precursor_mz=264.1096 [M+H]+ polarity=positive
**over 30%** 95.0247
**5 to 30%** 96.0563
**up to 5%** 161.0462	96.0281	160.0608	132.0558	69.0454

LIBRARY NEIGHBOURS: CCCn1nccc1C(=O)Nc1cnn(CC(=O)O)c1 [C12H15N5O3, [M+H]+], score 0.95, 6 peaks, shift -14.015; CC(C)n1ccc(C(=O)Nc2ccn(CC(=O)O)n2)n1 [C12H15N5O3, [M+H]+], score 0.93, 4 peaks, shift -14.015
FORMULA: C11H13N5O3
PRECURSOR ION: C11H14N5O3+
FRAGMENTS: 96.0563 C4H6N3+, 95.0247 C4H3N2O+
SMILES: CCn1nccc1C(=O)Nc1cnn(CC(=O)O)c1
INSTRUMENT: Bruker timsTOF Pro 2
COLLISION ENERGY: 60 eV
CCS: 156.0
